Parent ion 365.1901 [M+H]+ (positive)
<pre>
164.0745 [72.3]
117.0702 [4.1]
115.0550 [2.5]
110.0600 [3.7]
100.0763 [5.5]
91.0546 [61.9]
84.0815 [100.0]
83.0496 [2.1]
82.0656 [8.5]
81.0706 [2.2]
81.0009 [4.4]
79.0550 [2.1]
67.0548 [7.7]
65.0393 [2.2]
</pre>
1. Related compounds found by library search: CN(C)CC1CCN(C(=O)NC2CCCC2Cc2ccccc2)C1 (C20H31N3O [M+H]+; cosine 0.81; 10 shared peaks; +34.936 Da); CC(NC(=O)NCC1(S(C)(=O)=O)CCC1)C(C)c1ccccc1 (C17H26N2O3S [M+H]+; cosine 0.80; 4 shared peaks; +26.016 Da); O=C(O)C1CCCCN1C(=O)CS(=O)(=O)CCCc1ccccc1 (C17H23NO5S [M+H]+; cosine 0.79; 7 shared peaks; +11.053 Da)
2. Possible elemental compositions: C9H24ClF3N10 (+0.6 ppm), C19H28N2O3S (+2.1 ppm), C18H30ClFO4 (+3.2 ppm), C16H27ClF2N4O (-3.6 ppm), C17H27F3N2OS (+8.8 ppm); 58 CHNOPSFCl formulas within 10 ppm
3. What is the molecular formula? C19H28N2O3S
4. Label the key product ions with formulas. 164.0745 C6H14NO2S+; 117.0702 C9H9+; 100.0763 C5H10NO+; 91.0546 C7H7+; 84.0815 C5H10N+; 82.0656 C5H8N+; 81.0009 CH5O2S+; 67.0548 C5H7+
5. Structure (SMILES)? CS(=O)(=O)CC1CCN(C(=O)NC2CCC(Cc3ccccc3)C2)C1
6. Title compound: N-(3-benzylcyclopentyl)-3-(methanesulfonylmethyl)pyrrolidine-1-carboxamide
7. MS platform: Bruker timsTOF Pro 2
8. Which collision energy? 60 eV
9. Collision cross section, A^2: 183.3
